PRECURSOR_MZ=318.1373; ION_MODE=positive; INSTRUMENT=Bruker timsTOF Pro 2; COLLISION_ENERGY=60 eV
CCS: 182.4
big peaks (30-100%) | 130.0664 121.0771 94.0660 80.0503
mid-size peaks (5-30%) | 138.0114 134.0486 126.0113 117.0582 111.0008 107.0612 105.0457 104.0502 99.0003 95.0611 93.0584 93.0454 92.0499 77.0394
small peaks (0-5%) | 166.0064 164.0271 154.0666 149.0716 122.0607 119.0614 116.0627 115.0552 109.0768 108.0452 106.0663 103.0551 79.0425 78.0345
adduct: [M+H]+
formula: C17H20ClN3O
smiles: CC(C)N(C(=O)C1CC1c1cnn(C)c1)c1ccc(Cl)cc1
